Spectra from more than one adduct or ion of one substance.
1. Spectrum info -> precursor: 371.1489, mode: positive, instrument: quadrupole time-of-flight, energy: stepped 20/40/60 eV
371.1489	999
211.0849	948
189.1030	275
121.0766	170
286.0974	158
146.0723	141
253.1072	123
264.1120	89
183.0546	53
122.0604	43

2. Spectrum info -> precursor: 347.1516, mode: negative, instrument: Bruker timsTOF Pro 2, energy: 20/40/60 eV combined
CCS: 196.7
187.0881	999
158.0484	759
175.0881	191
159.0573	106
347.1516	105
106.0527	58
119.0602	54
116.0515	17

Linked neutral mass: 348.1597 from 371.1489 as [M+Na]+, 348.1589 from 347.1516 as [M-H]-
- From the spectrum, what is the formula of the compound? C20H20N4O2
- Main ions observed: from the [M+Na]+ precursor, 253.1072 C14H13N4O+; 211.0849 C11H12N2NaO+; 189.1030 C11H13N2O+; 146.0723 C8H8N3+; 121.0766 C7H9N2+
- Enter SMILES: O=C(Nc1ccc(NCc2noc(Cc3ccccc3)n2)cc1)C1CC1
- Identified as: N-(4-{[(5-benzyl-1,2,4-oxadiazol-3-yl)methyl]amino}phenyl)cyclopropanecarboxamide
